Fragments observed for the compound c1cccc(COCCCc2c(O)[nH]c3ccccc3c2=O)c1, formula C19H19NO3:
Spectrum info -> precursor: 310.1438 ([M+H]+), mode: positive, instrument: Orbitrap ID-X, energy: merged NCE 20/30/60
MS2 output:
**Large, 30-100%** 91.0538, 174.0549, 202.0860
**Medium, 5-30%** 310.1442
**Small, 0-5%** 55.0176, 120.0441, 146.0598, 184.0757
